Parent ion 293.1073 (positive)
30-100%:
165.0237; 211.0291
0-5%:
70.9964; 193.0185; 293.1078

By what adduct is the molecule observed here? [M+H]+
Provide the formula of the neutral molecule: C13H16N4O2S
Annotated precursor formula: C13H17N4O2S+
Substructure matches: ester, thiazole
Putative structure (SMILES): C1CCCCC1OC(=O)Cc1csc(-c2nnc[nH]2)n1
MS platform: Bruker timsTOF Pro 2
Which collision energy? stepped 20/40/60 eV
CCS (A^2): 172.0
